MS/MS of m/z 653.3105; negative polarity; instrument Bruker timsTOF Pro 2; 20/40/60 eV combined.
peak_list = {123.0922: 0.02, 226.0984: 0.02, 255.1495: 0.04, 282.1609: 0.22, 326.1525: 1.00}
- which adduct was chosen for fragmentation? [2M-H]-
- From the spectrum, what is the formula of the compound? C18H21N3O3
- Any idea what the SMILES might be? CC(C)(C)n1cc(C(=O)N2Cc3ccccc3CC2C(=O)O)cn1
